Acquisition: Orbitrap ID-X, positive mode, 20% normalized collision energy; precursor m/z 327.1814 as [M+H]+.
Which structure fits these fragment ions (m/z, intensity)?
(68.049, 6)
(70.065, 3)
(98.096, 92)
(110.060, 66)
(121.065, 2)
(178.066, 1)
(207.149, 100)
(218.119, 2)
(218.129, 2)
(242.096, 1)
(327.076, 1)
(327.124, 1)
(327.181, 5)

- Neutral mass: 326.1743
- What's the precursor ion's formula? C18H23N4O2+
- Which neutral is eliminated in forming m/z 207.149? C6H4N2O
- What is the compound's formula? C18H22N4O2
- How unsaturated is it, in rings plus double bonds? 10
- Compound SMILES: Cc1noc(C)c1CN1CCC(COc2cc(C#N)ccn2)CC1
